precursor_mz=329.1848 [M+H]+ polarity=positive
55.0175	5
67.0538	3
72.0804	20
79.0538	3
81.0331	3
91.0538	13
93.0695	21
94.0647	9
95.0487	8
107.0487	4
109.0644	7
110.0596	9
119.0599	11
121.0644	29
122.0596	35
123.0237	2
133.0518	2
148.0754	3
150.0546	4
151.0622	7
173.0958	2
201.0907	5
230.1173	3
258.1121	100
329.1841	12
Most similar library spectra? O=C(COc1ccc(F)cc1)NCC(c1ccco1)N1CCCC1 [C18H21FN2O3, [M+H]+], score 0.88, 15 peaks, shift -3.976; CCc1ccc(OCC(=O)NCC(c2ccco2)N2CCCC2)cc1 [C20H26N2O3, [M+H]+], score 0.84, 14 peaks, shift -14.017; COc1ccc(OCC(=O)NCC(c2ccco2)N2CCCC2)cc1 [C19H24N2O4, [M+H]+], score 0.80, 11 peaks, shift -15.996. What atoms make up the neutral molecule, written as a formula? C19H24N2O3. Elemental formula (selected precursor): C19H25N2O3+. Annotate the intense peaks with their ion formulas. 258.1121 C15H16NO3+; 122.0596 C7H8NO+; 121.0644 C8H9O+. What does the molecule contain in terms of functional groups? amide, tertiary amine, benzene ring, pyrrolidine, furan. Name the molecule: N-[2-(furan-2-yl)-2-(pyrrolidin-1-yl)ethyl]-2-(4-methylphenoxy)acetamide. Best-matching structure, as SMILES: Cc1ccc(OCC(=O)NCC(c2ccco2)N2CCCC2)cc1. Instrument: Orbitrap ID-X. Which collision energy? merged NCE 20/30/60.
